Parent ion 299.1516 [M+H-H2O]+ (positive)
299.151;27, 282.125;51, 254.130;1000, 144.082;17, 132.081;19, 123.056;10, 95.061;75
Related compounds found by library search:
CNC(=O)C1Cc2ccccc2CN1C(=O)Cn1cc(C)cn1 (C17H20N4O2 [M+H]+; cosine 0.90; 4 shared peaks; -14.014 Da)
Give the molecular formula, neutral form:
C16H20N4O3
Which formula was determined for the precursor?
C16H19N4O2+
Assign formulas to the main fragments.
282.125 C16H16N3O2+; 254.130 C15H16N3O+; 95.061 C5H7N2+
Proposed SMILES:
N#Cc1cccc(NC(=O)CN2CCCC(O)(CC(N)=O)C2)c1
MS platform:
Bruker timsTOF Pro 2
Energy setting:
20 eV
CCS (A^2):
165.1
